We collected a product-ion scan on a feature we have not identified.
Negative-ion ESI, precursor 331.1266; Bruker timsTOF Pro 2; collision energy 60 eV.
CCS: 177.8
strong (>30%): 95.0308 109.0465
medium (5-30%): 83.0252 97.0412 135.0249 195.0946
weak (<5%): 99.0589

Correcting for [M-H]-, the parent compound comes out at 331.1266 + 1.0073 = 332.1339 Da.
Accurate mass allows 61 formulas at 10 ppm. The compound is C18H18F2N2O2 (+0.7 ppm, 10 rings plus double bonds).
Product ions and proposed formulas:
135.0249 C8H4FO-, loss of C10H13FN2O
97.0412 C4H5N2O-, loss of C14H12F2O
83.0252 C3H3N2O-, loss of C15H14F2O
Here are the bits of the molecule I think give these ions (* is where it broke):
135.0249 *C(=O)Cc1cccc(F)c1
97.0412 *NCC(=O)NC(*)C
Identified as 2-[2-(3-fluorophenyl)acetamido]-N-[1-(4-fluorophenyl)ethyl]acetamide (C18H18F2N2O2); SMILES: CC(NC(=O)CNC(=O)Cc1cccc(F)c1)c1ccc(F)cc1
